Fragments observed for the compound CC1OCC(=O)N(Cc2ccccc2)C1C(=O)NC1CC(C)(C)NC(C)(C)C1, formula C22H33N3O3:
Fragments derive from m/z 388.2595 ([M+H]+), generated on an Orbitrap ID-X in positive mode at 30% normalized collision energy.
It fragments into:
58.0649=0.533 = C3H8N+|84.0804=0.280 = C5H10N+|91.0539=0.237 = C7H7+|123.1165=1.000 = C9H15+|204.1017=0.620 = C12H14NO2+|315.1705=0.584 = C18H23N2O3+|371.2323=0.077 = C22H31N2O3+|388.2595=0.258 = C22H34N3O3+
